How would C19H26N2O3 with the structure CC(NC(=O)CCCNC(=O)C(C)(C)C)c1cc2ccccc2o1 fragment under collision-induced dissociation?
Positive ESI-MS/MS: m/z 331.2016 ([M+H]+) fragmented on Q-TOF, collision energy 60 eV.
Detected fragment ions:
SMALL (≤ 5 %): 144.0576 [C10H8O+] | MEDIUM (5–30 %): 86.0611 [C4H8NO+], 127.0550 [C10H7+] | LARGE (> 30 %): 91.0551 [C7H7+], 115.0550 [C9H7+], 117.0708 [C9H9+], 145.0659 [C10H9O+]
Ion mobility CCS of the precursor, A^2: 190.9
